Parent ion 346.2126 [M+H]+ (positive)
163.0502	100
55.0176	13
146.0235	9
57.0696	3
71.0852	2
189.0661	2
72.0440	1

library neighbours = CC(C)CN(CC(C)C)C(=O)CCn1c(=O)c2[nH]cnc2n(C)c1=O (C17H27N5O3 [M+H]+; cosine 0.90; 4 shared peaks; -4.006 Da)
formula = C19H27N3O3
smiles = CCCCC(CC)CNC(=O)CCn1c(=O)[nH]c2ccccc2c1=O
instrument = Orbitrap ID-X
collision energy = NCE 60
